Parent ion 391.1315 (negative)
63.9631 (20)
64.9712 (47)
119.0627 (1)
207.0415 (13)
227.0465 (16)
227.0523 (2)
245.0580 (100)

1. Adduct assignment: [M-H]-
2. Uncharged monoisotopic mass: 392.1381
3. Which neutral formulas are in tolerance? C18H27F2O3PS (+0.3 ppm), C17H23F3N2O3S (+1.6 ppm), C13H25N6O4PS (-2.0 ppm), C15H25F5N2S2 (+2.2 ppm); 147 CHNOPSFCl formulas within 10 ppm
4. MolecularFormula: C17H23F3N2O3S
5. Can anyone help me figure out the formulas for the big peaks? 207.0415 C7H9F2N2OS-, 64.9712 HO2S-, 63.9631 O2S-
6. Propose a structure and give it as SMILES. O=S(=O)(CCc1ccc2c(c1)CCO2)NC1CCN(CC(F)(F)F)CC1
7. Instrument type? Bruker timsTOF Pro 2
8. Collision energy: 40 eV
9. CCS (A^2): 194.8
